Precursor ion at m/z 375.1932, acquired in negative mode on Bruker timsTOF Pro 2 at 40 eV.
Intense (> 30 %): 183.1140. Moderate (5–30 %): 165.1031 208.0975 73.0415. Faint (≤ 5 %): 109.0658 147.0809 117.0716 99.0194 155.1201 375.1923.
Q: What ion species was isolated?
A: [M-H]-
Q: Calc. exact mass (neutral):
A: 376.1998
Q: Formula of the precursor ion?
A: C20H27N2O5-
Q: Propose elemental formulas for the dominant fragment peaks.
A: 208.0975 C11H14NO3-, 183.1140 C9H15N2O2-, 165.1031 C9H13N2O-, 109.0658 C7H9O-, 73.0415 C2H5N2O-
Q: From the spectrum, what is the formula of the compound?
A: C20H28N2O5
Q: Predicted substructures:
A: carboxylic acid; amide; lactam; methoxy; benzene ring
Q: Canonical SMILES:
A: COc1cccc(C(C)(CC(=O)O)NC(=O)CN2CCCCCCC2=O)c1
Q: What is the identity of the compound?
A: 3-(3-methoxyphenyl)-3-[2-(2-oxoazocan-1-yl)acetamido]butanoic acid
